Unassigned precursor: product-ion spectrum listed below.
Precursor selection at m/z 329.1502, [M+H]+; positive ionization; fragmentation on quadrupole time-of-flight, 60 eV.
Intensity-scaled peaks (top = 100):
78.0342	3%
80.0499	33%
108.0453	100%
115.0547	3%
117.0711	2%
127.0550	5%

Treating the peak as [M+H]+ leaves a neutral of 329.1502 - 1.0073 = 328.1429 Da.
Formula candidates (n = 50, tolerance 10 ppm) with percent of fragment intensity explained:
C11H20N8O2S -0.2 ppm, 100%
C18H20N2O4 +1.9 ppm, 100%
C12H21N6O3P +5.0 ppm, 100%
C16H17FN6O -5.7 ppm, 100%
Candidate C18H20N2O4 preferred (+1.9 ppm, RDBE 10); candidates such as C11H20N8O2S achieve the same coverage only with more heteroatom kinds.
Fragment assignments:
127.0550 C10H7+, loss of C8H14N2O4
115.0547 C9H7+, loss of C9H14N2O4
108.0453 C6H6NO+, loss of C12H15NO3
80.0499 C5H6N+, loss of C13H15NO4
78.0342 C5H4N+, loss of C13H17NO4
Substructure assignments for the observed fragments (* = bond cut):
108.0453 *C(=O)c1cccn1C
80.0499 *c1cccn1C
78.0342 *c1cccn1C
The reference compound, COC(=O)C1CN(C(=O)c2cccn2C)CC1c1ccc(O)cc1, has the formula C18H20N2O4.
